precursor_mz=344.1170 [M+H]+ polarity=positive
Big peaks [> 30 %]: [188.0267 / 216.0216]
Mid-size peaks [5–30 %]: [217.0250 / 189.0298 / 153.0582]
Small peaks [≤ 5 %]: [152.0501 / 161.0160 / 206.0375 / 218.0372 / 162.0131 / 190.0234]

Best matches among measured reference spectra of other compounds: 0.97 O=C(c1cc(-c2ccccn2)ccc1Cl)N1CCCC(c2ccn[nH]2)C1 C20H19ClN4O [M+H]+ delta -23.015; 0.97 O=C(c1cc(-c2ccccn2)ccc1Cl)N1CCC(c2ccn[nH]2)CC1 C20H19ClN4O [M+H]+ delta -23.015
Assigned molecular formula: C18H18ClN3O2
Predicted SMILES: N(C)C(=O)C1CCCN1C(=O)c1cncc(-c2ccc(Cl)cc2)c1
MS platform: Bruker timsTOF Pro 2
Which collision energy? 40 eV
CCS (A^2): 188.0
